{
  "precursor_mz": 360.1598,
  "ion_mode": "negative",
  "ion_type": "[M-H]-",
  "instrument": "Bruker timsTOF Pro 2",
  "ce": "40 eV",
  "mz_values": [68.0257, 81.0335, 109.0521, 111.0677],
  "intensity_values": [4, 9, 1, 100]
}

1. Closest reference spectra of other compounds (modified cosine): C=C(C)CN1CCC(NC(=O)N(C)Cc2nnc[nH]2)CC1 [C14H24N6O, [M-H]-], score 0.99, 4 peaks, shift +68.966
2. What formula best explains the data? C18H24ClN5O
3. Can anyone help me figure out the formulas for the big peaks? 111.0677 C4H7N4-; 81.0335 C5H5O-; 68.0257 C2H2N3-
4. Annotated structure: C1(c2ccc(Cl)cc2)CCCCCC1NC(=O)N(C)Cc1nnc[nH]1
